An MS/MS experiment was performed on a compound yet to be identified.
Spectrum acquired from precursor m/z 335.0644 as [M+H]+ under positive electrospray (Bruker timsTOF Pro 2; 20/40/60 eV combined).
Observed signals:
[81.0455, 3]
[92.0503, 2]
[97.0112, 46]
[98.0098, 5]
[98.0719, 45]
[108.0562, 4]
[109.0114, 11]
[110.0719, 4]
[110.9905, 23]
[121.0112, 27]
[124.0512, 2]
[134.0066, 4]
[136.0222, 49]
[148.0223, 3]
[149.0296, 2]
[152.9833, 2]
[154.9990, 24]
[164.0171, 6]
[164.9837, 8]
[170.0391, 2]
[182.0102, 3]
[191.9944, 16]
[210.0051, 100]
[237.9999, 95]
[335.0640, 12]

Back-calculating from [M+H]+, 335.0644 - 1.0073 yields a neutral mass of 334.0571 Da.
Taking C14H14N4O2S2 from the 109 candidates at 10 ppm (+3.9 ppm error, RDBE 10).
Fragment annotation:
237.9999 C10H8NO2S2+, loss of C4H7N3
210.0051 C9H8NOS2+, loss of C5H7N3O
136.0222 C7H6NS+, loss of C7H9N3O2S
110.9905 C5H3OS+, loss of C9H12N4OS
98.0719 C4H8N3+, loss of C10H7NO2S2
Here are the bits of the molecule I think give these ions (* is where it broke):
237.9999 *C(=O)CSCc1cc(-c2cccs2)on1
210.0051 *CSCc1cc(-c2cccs2)on1
98.0719 *Nc1cc(C)n[nH]1
Answer: C14H14N4O2S2, c1(C)cc(NC(=O)CSCc2cc(-c3cccs3)on2)[nH]n1
